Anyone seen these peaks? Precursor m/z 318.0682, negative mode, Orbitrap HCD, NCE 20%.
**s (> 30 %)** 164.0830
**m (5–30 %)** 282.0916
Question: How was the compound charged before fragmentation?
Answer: [M+Cl]-
Question: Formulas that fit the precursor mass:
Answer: C10H19F2N3S2 (-0.2 ppm), C12H17N3O3S (-0.9 ppm), C10H19FNO5P (+1.1 ppm), C7H18ClN7OS (+2.1 ppm), C9H18FN3O4S (-5.0 ppm); 14 CHNOPSFCl formulas within 5 ppm
Question: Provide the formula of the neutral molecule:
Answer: C12H17N3O3S
Question: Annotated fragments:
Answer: 282.0916 C12H16N3O3S-, 164.0830 C8H10N3O-
Question: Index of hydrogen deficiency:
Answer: 6
Question: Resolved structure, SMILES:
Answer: C1CC1c1cc(NC(C)=O)n(C2CCS(=O)(=O)C2)n1
